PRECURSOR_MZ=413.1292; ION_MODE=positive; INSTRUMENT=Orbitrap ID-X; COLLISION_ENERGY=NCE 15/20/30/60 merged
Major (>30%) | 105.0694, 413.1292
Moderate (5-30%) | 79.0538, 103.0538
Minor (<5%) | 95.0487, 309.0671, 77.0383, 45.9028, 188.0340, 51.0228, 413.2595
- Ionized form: [M+H]+
- Exact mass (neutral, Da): 412.1223
- Can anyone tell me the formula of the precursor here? C25H18FN2O3+
- Assign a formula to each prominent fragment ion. 105.0694 C8H9+, 103.0538 C8H7+, 79.0538 C6H7+
- Formula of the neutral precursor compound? C25H17FN2O3
- Structural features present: benzene ring, pyrimidine, aryl fluoride
- Annotated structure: O=c1c2ccccc2oc2nc(-c3ccccc3F)n(CCc3ccccc3)c(=O)c12
